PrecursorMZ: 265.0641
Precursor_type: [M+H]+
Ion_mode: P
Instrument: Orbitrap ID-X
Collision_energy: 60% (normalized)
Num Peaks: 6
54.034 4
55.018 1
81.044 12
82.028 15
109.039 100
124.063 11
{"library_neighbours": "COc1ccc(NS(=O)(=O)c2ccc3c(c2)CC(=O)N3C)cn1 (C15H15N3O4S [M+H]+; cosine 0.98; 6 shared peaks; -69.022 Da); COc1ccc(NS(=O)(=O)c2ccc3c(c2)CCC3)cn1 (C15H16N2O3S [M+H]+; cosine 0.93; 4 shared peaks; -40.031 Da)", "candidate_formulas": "C12H12N2O3S (-0.2 ppm), C7H15F2O6P (-2.3 ppm), C8H16F3O2PS (+2.8 ppm); 21 CHNOPSFCl formulas within 5 ppm", "formula": "C12H12N2O3S", "groups": "methoxy, sulfonamide, benzene ring, pyridine", "smiles": "COc1ccc(NS(=O)(=O)c2ccccc2)cn1"}
